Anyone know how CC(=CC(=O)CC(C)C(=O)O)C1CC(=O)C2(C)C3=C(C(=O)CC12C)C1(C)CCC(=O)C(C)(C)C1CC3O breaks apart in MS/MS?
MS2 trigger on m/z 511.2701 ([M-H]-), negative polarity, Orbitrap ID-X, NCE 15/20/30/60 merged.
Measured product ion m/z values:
511.271|16% [C30H39O7-] 493.260|100% [C30H37O6-] 313.143|10% [C19H21O4-] 301.180|12% [C19H25O3-] 285.185|14% [C19H25O2-] 285.149|13% [C18H21O3-] 283.169|9% [C19H23O2-] 201.127|9% [C14H17O-] 149.060|92% [C9H9O2-] 147.081|24% [C10H11O-] 119.086|10% [C9H11-] 97.065|17% [C6H9O-]
